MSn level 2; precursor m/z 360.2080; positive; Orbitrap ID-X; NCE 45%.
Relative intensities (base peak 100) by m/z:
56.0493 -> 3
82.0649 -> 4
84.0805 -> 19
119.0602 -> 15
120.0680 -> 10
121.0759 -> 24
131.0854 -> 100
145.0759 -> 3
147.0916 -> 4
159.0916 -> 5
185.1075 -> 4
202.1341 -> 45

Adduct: [M+H]+
Neutral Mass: 359.1998
Precursor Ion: C23H26N3O+
Fragments: 202.1341 C12H16N3+; 131.0854 C10H11+; 84.0805 C5H10N+
Diagnostic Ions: 84.0805 = tetrahydropyridinium (piperidine type)
Formula: C23H25N3O
Rdbe: 13
Groups: amide, benzene ring, pyridine, piperidine
Smiles: O=C(C1CCCc2ccccc21)N1CCC(c2c[nH]c3ncccc23)CC1
